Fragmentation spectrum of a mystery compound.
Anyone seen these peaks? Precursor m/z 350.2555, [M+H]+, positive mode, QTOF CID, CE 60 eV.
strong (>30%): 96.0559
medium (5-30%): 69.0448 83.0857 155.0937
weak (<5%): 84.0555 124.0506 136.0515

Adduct [M+H]+ -> M = 350.2555 - 1.0073 = 349.2482 Da
Against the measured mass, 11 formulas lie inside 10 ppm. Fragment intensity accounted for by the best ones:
C18H31N5O2 +1.3 ppm, 100%
C16H30F3N5 +8.3 ppm, 86%
C18H36FNO2S +9.0 ppm, 89%
Since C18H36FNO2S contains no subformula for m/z 69.0448, and C18H31N5O2 yields C3H5N2+, the latter is preferred.
C18H31N5O2 accounts for the largest share of fragment intensity and is selected (+1.3 ppm, RDBE 6).
With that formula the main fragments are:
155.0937 C6H11N4O+, loss of C12H21NO
96.0559 C4H6N3+, loss of C14H26N2O2
84.0555 C3H6N3+, loss of C15H26N2O2
83.0857 C6H11+, loss of C12H21N5O2
69.0448 C3H5N2+, loss of C15H27N3O2
Parts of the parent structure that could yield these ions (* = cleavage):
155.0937 *Nc1cnn(CC(=O)NC)c1
96.0559 *Cn1cc(N*)cn1
84.0555 *Nc1cnn(*)c1
69.0448 *c1cnn(*)c1
Hit: 2-[(2-tert-butylcyclohexyl)amino]-N-{1-[(methylcarbamoyl)methyl]-1H-pyrazol-4-yl}acetamide, C18H31N5O2, CNC(=O)Cn1cc(NC(=O)CNC2CCCCC2C(C)(C)C)cn1
